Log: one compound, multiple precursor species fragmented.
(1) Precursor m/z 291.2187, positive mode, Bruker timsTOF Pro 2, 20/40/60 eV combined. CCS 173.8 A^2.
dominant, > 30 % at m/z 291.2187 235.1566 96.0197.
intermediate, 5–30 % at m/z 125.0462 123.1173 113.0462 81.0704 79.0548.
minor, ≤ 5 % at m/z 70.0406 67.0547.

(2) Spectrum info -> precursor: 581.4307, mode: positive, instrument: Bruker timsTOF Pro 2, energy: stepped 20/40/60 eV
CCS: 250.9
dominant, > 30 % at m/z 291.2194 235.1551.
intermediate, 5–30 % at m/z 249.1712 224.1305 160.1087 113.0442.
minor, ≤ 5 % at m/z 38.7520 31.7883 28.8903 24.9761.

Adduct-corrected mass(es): 290.2114 from 291.2187 as [M+H]+; 290.2117 from 581.4307 as [2M+H]+.
formula: C16H26N4O
fragments: from the [M+H]+ precursor, 235.1566 C12H19N4O+; 125.0462 C4H5N4O+; 96.0197 C3H2N3O+; 81.0704 C6H9+; 79.0548 C6H7+
smiles: CC(C)(C)n1cnc(C(=O)N2CCCC23CCCCC3)n1
